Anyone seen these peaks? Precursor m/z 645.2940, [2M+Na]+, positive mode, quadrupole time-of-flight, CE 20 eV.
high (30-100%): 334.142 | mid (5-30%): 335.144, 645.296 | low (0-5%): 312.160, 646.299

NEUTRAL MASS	311.1521
FORMULA	C19H21NO3
